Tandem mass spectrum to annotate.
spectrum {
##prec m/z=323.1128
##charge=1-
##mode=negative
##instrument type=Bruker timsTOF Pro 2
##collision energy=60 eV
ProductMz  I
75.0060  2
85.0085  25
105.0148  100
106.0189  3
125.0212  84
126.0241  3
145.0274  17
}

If [M-H]- is correct, the neutral compound is 323.1128 + 1.0073 = 324.1201 Da.
Within 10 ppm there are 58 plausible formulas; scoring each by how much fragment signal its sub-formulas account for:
C15H15F3N4O +0.9 ppm, 100%
C10H13FN10O2 -1.9 ppm, 100%
C8H12F4N10 +5.6 ppm, 99%
Peak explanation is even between C15H15F3N4O and C10H13FN10O2. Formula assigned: C15H15F3N4O (+0.9 ppm, RDBE 9).
Diagnostic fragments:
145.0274 C7H4F3-, loss of C8H10N4O
125.0212 C7H3F2-, loss of C8H11FN4O
105.0148 C7H2F-, loss of C8H12F2N4O
Formula C15H15F3N4O - structure CC(NC(=O)c1ccc(C(F)F)c(F)c1)c1nnc2n1CCC2.
